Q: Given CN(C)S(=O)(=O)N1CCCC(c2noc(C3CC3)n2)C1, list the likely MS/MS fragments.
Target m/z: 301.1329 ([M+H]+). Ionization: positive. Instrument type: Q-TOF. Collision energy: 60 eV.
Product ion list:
peaks <- data.frame(masses = c(69.035, 78.035, 80.050, 82.066, 83.061, 95.061, 96.057, 107.062, 108.011, 110.072, 124.088, 164.083),
  heights = c(0.072, 0.195, 0.179, 0.451, 0.054, 0.298, 1.000, 0.092, 0.037, 0.066, 0.236, 0.068),
  label = c(NA, NA, "C5H6N+", "C5H8N+", "C4H7N2+", "C5H7N2+", NA, "C6H7N2+", "C2H6NO2S+", NA, "C6H10N3+", "C8H10N3O+"))
